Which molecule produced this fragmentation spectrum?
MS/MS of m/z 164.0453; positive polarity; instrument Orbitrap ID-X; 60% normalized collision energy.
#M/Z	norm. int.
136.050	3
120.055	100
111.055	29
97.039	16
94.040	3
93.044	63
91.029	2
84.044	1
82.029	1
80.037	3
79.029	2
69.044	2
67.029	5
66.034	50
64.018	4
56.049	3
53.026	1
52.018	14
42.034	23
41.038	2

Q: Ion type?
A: [M+H]+
Q: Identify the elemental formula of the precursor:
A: C7H6N3O2+
Q: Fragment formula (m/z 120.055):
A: C6H6N3+
Q: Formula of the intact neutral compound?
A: C7H5N3O2
Q: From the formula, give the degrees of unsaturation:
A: 7
Q: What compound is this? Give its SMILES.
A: O=C(O)c1nccn2ccnc12
